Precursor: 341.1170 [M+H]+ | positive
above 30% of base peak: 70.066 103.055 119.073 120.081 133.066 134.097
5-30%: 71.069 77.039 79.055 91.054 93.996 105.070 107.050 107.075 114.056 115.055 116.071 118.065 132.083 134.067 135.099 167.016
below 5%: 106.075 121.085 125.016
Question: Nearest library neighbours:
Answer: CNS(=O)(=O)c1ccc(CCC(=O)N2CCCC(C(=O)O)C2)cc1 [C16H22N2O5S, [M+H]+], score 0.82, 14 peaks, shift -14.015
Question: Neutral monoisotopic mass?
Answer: 340.1093
Question: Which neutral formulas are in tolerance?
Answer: C15H20N2O5S (+1.3 ppm), C10H21ClF4N4S (-4.2 ppm), C13H19F3N2O3S (+8.5 ppm); 83 CHNOPSFCl formulas within 10 ppm
Question: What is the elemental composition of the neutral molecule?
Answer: C15H20N2O5S
Question: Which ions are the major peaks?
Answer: 134.097 C9H12N+; 133.066 C9H9O+; 120.081 C8H10N+; 119.073 C8H9N+; 116.071 C5H10NO2+; 103.055 C8H7+; 79.055 C6H7+; 70.066 C4H8N+
Question: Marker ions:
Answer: 91.054 = benzyl/tropylium, 77.039 = phenyl, 70.066 = pyrrolinium (proline/pyrrolidine immonium)
Question: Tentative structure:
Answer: CNS(=O)(=O)c1ccc(CCC(=O)N2CCCC2C(=O)O)cc1
Question: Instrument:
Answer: Bruker timsTOF Pro 2
Question: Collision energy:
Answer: 60 eV
Question: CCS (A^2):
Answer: 166.1
